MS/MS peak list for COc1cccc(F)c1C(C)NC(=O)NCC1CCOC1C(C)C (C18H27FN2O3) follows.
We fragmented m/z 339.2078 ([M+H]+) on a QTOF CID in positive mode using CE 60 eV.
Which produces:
# minor, up to 5%
83.0861 [C6H11+]	90.0464 [C7H6+]	102.0457 [C8H6+]	105.0702 [C8H9+]	121.0445 [C8H6F+]
# intermediate, 5 to 30%
67.0543 [C5H7+]	79.0544 [C6H7+]	81.0699 [C6H9+]	97.0456 [C6H6F+]	101.0388 [C8H5+]	109.0451 [C7H6F+]	109.1016 [C8H13+]	118.0414 [C8H6O+]	123.0610 [C8H8F+]	133.0657	137.0403 [C8H6FO+]	138.0478 [C8H7FO+]
# dominant, over 30%
77.0388 [C6H5+]	103.0543 [C8H7+]	153.0711 [C9H10FO+]
Ion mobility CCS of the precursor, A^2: 179.6
